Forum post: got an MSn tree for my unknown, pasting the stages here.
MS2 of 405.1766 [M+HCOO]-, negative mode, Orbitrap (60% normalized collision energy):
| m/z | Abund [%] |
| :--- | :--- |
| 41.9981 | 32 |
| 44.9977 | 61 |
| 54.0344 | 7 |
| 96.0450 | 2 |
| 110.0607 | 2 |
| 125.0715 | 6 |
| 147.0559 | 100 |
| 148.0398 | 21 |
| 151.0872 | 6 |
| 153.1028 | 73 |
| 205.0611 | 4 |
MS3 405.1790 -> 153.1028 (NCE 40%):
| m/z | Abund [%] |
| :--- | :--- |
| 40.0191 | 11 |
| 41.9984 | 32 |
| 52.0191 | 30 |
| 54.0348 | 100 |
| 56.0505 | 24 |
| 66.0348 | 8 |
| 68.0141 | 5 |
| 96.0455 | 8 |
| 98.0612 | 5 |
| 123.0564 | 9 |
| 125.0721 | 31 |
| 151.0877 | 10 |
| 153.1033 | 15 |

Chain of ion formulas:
C19H25N4O6- -(C11H12N2O5)-> C8H13N2O-
FORMULA	C18H24N4O4
SMILES	NC(=O)COc1cccc(CNC(=O)N2CCCC2C(=O)NC2CC2)c1
